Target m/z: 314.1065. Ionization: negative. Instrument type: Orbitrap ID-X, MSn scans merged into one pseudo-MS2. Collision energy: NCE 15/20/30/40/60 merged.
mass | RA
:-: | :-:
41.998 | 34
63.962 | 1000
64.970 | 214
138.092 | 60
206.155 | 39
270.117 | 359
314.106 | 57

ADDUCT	[M-H]-
FORMULA	C14H21NO5S
PRECURSOR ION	C14H20NO5S-
FRAGMENTS	270.117 C13H20NO3S-, 64.970 HO2S-, 63.962 O2S-
SMILES	O=C(O)C1(C(=O)NCC2CCS(=O)(=O)C2)CC2(CCC2)C1
NAME	2-{[(1,1-dioxo-1lambda6-thiolan-3-yl)methyl]carbamoyl}spiro[3.3]heptane-2-carboxylic acid
